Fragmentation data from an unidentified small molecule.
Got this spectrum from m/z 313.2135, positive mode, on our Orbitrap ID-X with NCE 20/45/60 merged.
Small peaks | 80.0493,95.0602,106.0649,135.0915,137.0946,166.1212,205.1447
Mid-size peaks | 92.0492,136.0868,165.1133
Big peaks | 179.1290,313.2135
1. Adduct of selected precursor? [M+H]+
2. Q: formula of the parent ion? C17H25N6+
3. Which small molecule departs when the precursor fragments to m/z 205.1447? C6H8N2
4. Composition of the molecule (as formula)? C17H24N6
5. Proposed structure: Cc1cc(N2CCN(Cc3ccncc3)CC2)nc(N(C)C)n1
